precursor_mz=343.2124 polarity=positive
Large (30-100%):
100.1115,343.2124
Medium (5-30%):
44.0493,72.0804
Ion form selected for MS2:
[M+H]+
Molecular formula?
C19H26N4O2
SMILES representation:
CCOC(=O)c1c(C)nc2n(CCN(CC)CC)c3ccccc3n12
Instrument:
Orbitrap ID-X
Energy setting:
stepped or merged NCE 15/20/30/60
